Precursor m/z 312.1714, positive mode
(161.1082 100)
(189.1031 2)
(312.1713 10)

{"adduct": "[M+H]+", "formula": "C18H21N3O2", "precursor_ion": "C18H22N3O2+", "fragments": "161.1082 C10H13N2+", "smiles": "COc1ccc(NC(=O)C2CCCN2Cc2ccccn2)cc1", "instrument": "Bruker timsTOF Pro 2", "collision_energy": "20 eV", "ccs": "178.2"}
